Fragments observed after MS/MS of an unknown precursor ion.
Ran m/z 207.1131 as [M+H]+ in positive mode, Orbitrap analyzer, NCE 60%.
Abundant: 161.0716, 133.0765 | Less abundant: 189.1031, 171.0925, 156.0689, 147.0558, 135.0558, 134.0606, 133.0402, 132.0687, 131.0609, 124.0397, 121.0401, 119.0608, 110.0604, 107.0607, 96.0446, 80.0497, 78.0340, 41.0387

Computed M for [M+H]+: 207.1131 - 1.0073 = 206.1058
Mass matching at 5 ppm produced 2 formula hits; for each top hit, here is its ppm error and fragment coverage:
C11H14N2O2 +1.4 ppm, 93%
C8H15FN2O3 -4.1 ppm, 4%
Since C11H14N2O2 explains more fragment intensity than any rival, it was chosen (+1.4 ppm, RDBE 6).
Fragments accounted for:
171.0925 C11H11N2+, loss of two waters (H4O2)
161.0716 C9H9N2O+, loss of C2H6O
133.0765 C8H9N2+, loss of C3H6O2
133.0402 C7H5N2O+, loss of C4H10O
124.0397 C6H6NO2+, loss of C5H9N
96.0446 C5H6NO+, loss of C6H9NO
78.0340 C5H4N+, loss of C6H11NO2
Likely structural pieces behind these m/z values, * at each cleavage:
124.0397 *c1ncccc1C(=O)O
78.0340 *c1cccnc1*
The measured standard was 2-Piperidinonicotinic acid (C11H14N2O2), SMILES O=C(O)c1cccnc1N1CCCCC1.
